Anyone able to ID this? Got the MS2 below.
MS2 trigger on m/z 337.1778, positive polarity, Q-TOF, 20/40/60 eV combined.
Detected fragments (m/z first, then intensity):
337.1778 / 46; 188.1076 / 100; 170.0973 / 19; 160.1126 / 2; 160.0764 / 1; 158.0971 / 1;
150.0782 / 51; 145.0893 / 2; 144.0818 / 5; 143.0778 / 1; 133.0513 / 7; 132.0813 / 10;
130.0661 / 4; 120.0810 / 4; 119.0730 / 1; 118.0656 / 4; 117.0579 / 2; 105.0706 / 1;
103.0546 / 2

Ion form [M+H]+; neutral M computed as 337.1778 - 1.0073 = 336.1705.
Accurate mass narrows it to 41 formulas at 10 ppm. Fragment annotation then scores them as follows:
C15H21FN6O2 -1.4 ppm, 99%
C18H20N6O +2.0 ppm, 99%
C13H20F4N6 +5.8 ppm, 82%
C15H24N6OS -8.1 ppm, 100%
Equal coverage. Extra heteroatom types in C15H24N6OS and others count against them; C18H20N6O stands (+2.0 ppm, RDBE 12).
Top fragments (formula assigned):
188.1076 C12H14NO+, loss of C6H7N5
170.0973 C12H12N+, loss of C6H9N5O
150.0782 C6H8N5+, loss of C12H13NO
144.0818 C10H10N+, loss of C8H11N5O
133.0513 C6H5N4+, loss of C12H16N2O
132.0813 C9H10N+, loss of C9H11N5O
130.0661 C9H8N+, loss of C9H13N5O
120.0810 C8H10N+, loss of C10H11N5O
118.0656 C8H8N+, loss of C10H13N5O
Structural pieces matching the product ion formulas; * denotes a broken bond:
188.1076 *C(C)c1cccc(N2CCCC2=O)c1
150.0782 *Nc1ncnc2c1cnn2C
133.0513 *c1ncnc2c1cnn2C
120.0810 *NC(C)c1cccc(*)c1
Structure: CC(Nc1ncnc2c1cnn2C)c1cccc(N2CCCC2=O)c1 (C18H20N6O).
